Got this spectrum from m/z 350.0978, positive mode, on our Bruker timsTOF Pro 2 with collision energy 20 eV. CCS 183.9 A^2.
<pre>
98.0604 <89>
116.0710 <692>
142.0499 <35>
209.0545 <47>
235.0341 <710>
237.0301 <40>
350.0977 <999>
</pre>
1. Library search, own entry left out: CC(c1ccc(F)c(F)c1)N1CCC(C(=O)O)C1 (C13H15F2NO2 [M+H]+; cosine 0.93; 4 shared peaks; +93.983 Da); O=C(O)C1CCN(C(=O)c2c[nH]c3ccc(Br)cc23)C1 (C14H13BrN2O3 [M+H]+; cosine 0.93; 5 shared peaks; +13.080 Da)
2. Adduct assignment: [M+H]+
3. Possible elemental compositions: C16H16FN3O3S (+2.5 ppm), C17H17FNO4P (+7.4 ppm), C15H24ClNO2S2 (-9.1 ppm); 99 CHNOPSFCl formulas within 10 ppm
4. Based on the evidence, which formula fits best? C16H16FN3O3S
5. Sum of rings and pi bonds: 10
6. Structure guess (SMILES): O=C(O)C1CCN(C(=O)Nc2ncc(Cc3ccccc3F)s2)C1
